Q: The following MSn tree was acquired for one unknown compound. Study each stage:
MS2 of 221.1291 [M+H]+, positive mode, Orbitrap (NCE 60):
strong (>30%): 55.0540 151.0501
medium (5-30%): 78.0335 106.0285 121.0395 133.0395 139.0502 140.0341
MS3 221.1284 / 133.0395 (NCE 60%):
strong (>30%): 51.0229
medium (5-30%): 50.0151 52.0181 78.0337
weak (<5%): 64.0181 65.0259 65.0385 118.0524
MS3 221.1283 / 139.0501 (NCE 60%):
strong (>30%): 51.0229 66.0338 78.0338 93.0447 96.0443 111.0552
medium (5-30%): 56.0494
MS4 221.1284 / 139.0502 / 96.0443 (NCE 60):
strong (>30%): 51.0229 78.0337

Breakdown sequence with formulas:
C12H17N2O2+, minus C5H12O gives C7H5N2O+
C12H17N2O2+, minus C6H10 gives C6H7N2O2+, minus CHNO gives C5H6NO+
Formula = C12H16N2O2
Smiles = OC(=O)c1ccc(N2CCCCCC2)nc1
